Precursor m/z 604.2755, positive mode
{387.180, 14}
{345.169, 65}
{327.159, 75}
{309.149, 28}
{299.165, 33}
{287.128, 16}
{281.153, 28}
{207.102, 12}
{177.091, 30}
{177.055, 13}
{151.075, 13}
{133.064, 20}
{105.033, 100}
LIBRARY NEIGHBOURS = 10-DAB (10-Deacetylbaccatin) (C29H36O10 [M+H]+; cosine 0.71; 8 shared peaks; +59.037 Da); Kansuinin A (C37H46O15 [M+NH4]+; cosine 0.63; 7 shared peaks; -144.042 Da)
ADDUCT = [M+NH4]+
NEUTRAL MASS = 586.2414
FORMULA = C31H38O11
NAME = Baccatin III
SMILES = CC(=O)OC1C(=O)C2(C)C(O)CC3OCC3(OC(C)=O)C2C(OC(=O)c2ccccc2)C2(O)CC(O)C(C)=C1C2(C)C
INSTRUMENT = Orbitrap ID-X
COLLISION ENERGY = NCE 20%
